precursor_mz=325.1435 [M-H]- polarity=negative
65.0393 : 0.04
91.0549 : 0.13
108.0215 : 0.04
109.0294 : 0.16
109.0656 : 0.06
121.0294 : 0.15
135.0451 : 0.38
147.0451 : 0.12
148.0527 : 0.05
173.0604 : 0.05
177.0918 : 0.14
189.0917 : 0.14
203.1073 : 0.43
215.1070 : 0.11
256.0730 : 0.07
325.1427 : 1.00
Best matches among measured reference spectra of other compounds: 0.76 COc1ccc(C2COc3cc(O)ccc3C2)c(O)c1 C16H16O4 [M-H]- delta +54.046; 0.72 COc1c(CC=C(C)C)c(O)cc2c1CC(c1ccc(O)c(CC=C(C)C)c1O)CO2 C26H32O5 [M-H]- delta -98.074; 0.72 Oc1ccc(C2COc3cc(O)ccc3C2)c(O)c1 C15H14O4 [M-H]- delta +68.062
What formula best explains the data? C20H22O4
What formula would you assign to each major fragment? 203.1073 C13H15O2-, 135.0451 C8H7O2-, 109.0294 C6H5O2-
Chemical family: Isoflavans
Translate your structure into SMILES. CC(C)=CCc1c(O)ccc2c1OCC(c1ccc(O)cc1O)C2
Library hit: Preglabridin
Instrument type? Orbitrap ID-X
CE: NCE 20/30/60 merged
